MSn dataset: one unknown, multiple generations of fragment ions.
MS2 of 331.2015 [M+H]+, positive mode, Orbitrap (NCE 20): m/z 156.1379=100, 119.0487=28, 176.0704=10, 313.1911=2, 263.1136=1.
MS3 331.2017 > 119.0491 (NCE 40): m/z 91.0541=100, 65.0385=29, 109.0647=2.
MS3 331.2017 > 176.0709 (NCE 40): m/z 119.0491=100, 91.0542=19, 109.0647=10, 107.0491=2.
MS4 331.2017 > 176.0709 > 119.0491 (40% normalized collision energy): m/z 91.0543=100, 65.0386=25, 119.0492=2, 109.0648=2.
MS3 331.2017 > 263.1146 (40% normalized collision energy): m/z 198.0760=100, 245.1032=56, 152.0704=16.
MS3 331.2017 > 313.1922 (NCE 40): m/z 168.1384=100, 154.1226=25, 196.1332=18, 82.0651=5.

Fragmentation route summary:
C19H27N2O3+ -(C11H20N2O2)-> C8H7O+
C19H27N2O3+ -(C9H17NO)-> C10H10NO2+ -(C2H3NO)-> C8H7O+
C19H27N2O3+ -(H2O)-> C19H25N2O2+
Assigned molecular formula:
C19H26N2O3
Elucidated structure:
Cc1ccccc1C(=O)NCC(=O)N1CCC(C2CCOCC2)C1
